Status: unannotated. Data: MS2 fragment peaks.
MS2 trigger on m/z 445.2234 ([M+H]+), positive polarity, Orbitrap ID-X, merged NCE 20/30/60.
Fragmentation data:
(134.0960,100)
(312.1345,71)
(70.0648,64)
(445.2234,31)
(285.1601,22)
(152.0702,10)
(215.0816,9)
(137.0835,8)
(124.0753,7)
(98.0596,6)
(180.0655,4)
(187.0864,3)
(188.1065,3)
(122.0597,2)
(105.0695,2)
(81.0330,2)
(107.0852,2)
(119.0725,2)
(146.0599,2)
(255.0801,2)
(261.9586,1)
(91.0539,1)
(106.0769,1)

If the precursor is [M+H]+, then M = 445.2234 - 1.0073 = 444.2161 Da.
72 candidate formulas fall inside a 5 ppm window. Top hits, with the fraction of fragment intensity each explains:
C26H28N4O3 0.0 ppm, 99%
C17H30FN8O3P -0.3 ppm, 99%
C16H26F2N10O3 +0.9 ppm, 99%
C21H29ClN8O +1.9 ppm, 99%
C23H29FN4O4 -2.6 ppm, 99%
Tie-break: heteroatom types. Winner C26H28N4O3 (0.0 ppm, RDBE 15); runner-up C16H26F2N10O3 needs more element kinds.
MS2 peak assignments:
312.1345 C17H18N3O3+, loss of C9H11N
285.1601 C17H21N2O2+, loss of C9H8N2O
215.0816 C12H11N2O2+, loss of C14H18N2O
152.0702 C8H10NO2+, loss of C18H19N3O
137.0835 C8H11NO+, loss of C18H18N3O2
134.0960 C9H12N+, loss of C17H17N3O3
124.0753 C7H10NO+, loss of C19H19N3O2
98.0596 C5H8NO+, loss of C21H21N3O2
70.0648 C4H8N+, loss of C22H21N3O3; pyrrolinium (proline/pyrrolidine immonium)
Fragment-to-structure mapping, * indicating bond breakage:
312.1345 *C(=O)CC(*)C(=O)N1CCCC1c1nc(-c2ccc(C)cc2)no1
285.1601 *C1CCCN1C(=O)C1CC(=O)N(c2ccc(C)c(C)c2)C1
134.0960 *CN(*)c1ccc(C)c(C)c1
98.0596 *C(=O)N1CCCC1*
Structure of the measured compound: 1-(3,4-DIMETHYLPHENYL)-4-{2-[3-(4-METHYLPHENYL)-1,2,4-OXADIAZOL-5-YL]PYRROLIDINE-1-CARBONYL}PYRROLIDIN-2-ONE, C26H28N4O3, Cc1ccc(-c2noc(C3CCCN3C(=O)C3CC(=O)N(c4ccc(C)c(C)c4)C3)n2)cc1.
